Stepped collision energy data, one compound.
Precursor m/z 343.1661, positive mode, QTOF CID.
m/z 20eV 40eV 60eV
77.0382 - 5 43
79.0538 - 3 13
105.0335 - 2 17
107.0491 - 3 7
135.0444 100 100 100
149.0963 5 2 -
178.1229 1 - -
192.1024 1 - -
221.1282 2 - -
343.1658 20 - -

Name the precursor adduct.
[M+H]+
Can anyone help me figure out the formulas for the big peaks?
135.0444 C8H7O2+; 105.0335 C7H5O+; 79.0538 C6H7+; 77.0382 C6H5+
Which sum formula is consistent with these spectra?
C19H22N2O4
Translate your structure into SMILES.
c1c(CNC(=O)NCc2cccc(OC(C)C)c2)ccc2c1OCO2
